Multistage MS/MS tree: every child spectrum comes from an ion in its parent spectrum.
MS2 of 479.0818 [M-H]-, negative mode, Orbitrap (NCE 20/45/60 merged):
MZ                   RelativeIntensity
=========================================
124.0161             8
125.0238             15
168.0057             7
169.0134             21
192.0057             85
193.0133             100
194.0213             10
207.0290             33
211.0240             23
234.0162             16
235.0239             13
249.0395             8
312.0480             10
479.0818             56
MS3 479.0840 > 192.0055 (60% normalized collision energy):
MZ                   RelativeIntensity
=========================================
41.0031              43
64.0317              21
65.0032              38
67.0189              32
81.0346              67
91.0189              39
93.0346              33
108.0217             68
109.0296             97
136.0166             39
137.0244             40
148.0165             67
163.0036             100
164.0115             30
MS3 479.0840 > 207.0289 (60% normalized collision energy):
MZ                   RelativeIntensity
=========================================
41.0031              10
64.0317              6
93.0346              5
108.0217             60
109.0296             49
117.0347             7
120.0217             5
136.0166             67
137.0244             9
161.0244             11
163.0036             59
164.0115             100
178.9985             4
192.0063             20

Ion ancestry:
C21H19O13- -(C12H15O8)-> C9H4O5-
C21H19O13- -(C11H12O8)-> C10H7O5-
{"formula": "C21H20O13", "class": "Benzene and substituted derivatives", "np_class": "Shikimates and Phenylpropanoids; Coumarins", "smiles": "C(=O)(OCC1OC2c3c(cc(O)c(OC)c3O)C(=O)OC2C(O)C1O)c1cc(O)c(O)c(O)c1", "name": "11-o-Galloylbergenin", "reported_from": "Peltophorum africanum, Mallotus japonicus, Lotus japonicus, Lotus corniculatus and others"}
